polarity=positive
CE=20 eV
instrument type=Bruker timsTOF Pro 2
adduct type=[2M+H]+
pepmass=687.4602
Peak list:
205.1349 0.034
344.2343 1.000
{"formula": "C20H29N3O2", "groups": "amide, urea, benzene ring, piperidine", "smiles": "CC1(CNC(=O)NC2CCN(C(=O)c3ccccc3)CC2)CCCC1"}
